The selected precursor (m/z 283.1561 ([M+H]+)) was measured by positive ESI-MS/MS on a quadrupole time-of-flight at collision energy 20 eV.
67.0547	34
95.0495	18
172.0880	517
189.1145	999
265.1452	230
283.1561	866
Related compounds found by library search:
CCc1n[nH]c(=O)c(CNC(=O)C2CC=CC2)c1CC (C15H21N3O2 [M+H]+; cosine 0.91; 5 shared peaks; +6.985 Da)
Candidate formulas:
C16H18N4O (+2.7 ppm), C16H26S2 (+4.4 ppm), C15H22O5 (+7.4 ppm); 19 CHNOPSFCl formulas within 10 ppm
Which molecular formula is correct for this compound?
C16H18N4O
Structure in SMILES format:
O=C(NCCc1nc(-c2ccccc2)n[nH]1)C1CC=CC1
